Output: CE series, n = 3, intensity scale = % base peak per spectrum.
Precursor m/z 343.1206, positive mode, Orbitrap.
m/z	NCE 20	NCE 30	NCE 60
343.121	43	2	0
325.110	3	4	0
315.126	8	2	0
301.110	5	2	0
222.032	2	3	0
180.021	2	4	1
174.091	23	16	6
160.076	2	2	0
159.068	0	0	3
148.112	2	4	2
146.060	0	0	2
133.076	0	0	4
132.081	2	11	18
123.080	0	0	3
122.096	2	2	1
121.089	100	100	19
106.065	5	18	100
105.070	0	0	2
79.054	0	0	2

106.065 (C7H8N+) becomes the base peak at high energy, while 121.089 (C8H11N+) holds that role at low energy.
Question: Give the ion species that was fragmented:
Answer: [M+H]+
Question: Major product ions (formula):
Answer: 174.091 C11H12NO+, 132.081 C9H10N+, 121.089 C8H11N+, 106.065 C7H8N+
Question: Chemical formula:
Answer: C19H19ClN2O2
Question: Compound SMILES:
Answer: c1c(Cl)ccc(N2C(=O)CC(Nc3ccc(CC)cc3)C2=O)c1C
